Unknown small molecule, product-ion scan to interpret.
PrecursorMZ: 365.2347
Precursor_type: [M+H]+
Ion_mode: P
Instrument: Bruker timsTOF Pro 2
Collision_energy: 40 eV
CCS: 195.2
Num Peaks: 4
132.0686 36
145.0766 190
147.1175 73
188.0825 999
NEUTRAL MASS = 364.2263
PRECURSOR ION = C22H29N4O+
FRAGMENTS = 188.0825 C10H10N3O+, 147.1175 C11H15+, 145.0766 C9H9N2+, 132.0686 C8H8N2+
FORMULA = C22H28N4O
RDBE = 11
GROUPS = urea; benzene ring; pyridine; imidazole
SMILES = CC(C)(C)c1ccc(CN(C)C(=O)NCCc2cn3ccccc3n2)cc1
